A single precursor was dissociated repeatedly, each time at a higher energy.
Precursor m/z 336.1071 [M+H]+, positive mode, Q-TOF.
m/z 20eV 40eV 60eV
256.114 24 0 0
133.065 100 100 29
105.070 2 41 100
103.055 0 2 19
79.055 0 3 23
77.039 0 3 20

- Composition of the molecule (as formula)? C17H18FNO3S
- Molecular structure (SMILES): Cc1cccc(C(=O)Nc2ccc(CS(C)(=O)=O)c(F)c2)c1C
- Exam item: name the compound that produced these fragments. N-[3-fluoro-4-(methanesulfonylmethyl)phenyl]-2,3-dimethylbenzamide
